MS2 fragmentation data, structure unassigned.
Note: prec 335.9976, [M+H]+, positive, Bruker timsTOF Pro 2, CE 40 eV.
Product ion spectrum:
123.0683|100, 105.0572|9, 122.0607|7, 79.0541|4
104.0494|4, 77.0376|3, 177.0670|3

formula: C13H10BrN3O3
smiles: CCc1cc(-c2nc(-c3ccc(Br)o3)no2)cc(=O)[nH]1
